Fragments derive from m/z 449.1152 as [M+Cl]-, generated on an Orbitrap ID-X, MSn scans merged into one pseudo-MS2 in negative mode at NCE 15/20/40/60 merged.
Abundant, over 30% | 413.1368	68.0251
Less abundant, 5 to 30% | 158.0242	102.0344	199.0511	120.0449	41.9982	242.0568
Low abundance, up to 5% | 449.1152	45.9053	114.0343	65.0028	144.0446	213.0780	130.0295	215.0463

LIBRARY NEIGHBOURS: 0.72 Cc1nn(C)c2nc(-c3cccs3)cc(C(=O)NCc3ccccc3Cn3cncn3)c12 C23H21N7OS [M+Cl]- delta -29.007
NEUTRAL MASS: 414.1440
CANDIDATE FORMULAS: C15H24F2N2O9 (+2.0 ppm), C11H23FN8O6S (+3.1 ppm), C15H23F4N4O3P (+3.4 ppm), C22H18N6O3 (+4.3 ppm); 89 CHNOPSFCl formulas within 5 ppm
FORMULA: C22H18N6O3
SMILES: Cc1noc2nc(-c3ccco3)cc(C(=O)NCc3ccccc3Cn3cncn3)c12
